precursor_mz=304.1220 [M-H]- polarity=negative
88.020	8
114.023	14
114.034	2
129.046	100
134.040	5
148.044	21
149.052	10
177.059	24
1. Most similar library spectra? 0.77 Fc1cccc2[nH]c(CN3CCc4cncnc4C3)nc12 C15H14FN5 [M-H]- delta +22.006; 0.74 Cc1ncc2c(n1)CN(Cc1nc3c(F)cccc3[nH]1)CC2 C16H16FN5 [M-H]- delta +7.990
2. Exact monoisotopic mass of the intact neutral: 305.1288
3. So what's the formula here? C14H16FN5O2
4. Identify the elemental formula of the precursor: C14H15FN5O2-
5. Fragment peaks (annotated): 177.059 C8H6FN4-; 134.040 C8H5FN-
6. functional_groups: amide; benzene ring; aryl fluoride
7. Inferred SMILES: Cc1nnnn1-c1ccc(C(=O)NC2CCCOC2)c(F)c1
8. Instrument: Bruker timsTOF Pro 2
9. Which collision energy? 40 eV
10. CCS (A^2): 176.8
